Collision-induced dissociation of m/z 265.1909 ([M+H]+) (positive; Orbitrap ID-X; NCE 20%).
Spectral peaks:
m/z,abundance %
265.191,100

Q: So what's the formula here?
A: C15H24N2O2
Q: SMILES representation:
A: O=C1CCCC2C3CCC[N+]4([O-])CCCC(CN12)C34
Q: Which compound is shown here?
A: Oxysophoridine
